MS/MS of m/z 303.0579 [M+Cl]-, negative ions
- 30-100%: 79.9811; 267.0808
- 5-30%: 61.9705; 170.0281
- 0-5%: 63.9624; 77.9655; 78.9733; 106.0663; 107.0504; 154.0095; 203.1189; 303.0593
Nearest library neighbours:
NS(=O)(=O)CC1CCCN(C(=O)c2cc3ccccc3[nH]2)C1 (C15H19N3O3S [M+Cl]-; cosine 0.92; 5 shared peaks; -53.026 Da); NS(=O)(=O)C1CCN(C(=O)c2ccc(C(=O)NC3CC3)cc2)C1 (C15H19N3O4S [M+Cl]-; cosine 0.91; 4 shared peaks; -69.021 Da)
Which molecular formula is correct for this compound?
C12H16N2O3S
Which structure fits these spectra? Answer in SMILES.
Cc1ccc(S(N)(=O)=O)c(C(=O)NCC2CC2)c1
MS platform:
Orbitrap ID-X, MSn scans merged into one pseudo-MS2
CE:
merged NCE 15/20/40/60
